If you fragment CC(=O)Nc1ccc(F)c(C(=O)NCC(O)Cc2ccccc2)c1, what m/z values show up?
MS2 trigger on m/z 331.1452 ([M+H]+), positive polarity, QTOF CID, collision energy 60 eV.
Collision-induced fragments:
# strong [above 30% of base peak]
83.0289, 110.0401, 115.0542
# medium [5-30%]
91.0541, 111.0241, 117.0701, 138.0354, 180.0457
